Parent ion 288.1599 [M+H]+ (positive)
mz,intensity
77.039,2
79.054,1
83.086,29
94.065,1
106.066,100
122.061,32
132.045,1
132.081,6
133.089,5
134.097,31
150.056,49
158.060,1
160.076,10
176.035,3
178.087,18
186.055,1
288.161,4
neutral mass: 287.1521
formula: C17H21NO3
fragments: 150.056 C8H8NO2+; 134.097 C9H12N+; 122.061 C7H8NO+; 106.066 C7H8N+; 83.086 C6H11+
smiles: O=C(O)c1cccc2c1CCCN2C(=O)CC1CCCC1
instrument: Bruker timsTOF Pro 2
collision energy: 40 eV
ccs: 169.1
